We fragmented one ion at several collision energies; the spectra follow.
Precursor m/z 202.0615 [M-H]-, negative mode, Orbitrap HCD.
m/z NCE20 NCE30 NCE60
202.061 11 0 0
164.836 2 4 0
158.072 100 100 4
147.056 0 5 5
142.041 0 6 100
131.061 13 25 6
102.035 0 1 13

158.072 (C9H8N3-) is most intense at low collision energy but is overtaken by 142.041 (C8H4N3-) at high collision energy.
1. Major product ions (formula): 158.072 C9H8N3-, 142.041 C8H4N3-, 131.061 C8H7N2-
2. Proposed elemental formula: C10H9N3O2
3. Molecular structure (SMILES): O=C(O)CNc1ncnc2ccccc12
